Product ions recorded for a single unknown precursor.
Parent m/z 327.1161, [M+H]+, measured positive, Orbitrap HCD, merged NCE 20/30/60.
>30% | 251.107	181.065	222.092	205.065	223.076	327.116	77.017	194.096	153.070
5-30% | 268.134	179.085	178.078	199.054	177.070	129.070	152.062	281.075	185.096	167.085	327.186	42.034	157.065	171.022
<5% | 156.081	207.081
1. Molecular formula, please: C18H18N2O2S
2. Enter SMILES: CCOC(=O)C1=C(C)NC(=S)NC1c1ccc2ccccc2c1
